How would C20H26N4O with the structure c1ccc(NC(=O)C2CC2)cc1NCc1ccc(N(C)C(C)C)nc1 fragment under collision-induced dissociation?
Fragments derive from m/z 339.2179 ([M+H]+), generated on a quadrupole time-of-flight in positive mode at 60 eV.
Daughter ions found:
80.050 ... 6
92.050 ... 6
93.057 ... 19
94.065 ... 19
104.050 ... 2
105.045 ... 8
106.053 ... 3
107.061 ... 12
109.076 ... 10
121.076 ... 100
163.124 ... 3
CCS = 181.8
